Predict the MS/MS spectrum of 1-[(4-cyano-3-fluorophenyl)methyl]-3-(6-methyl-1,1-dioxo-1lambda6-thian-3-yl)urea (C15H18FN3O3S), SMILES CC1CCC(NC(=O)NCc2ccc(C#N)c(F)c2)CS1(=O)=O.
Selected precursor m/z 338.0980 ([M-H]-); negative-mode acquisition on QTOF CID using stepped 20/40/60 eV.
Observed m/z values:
Big peaks (> 30 %):
192.0578
Mid-size peaks (5–30 %):
338.0992, 175.0311, 162.0600, 120.0249
Small peaks (≤ 5 %):
78.9859
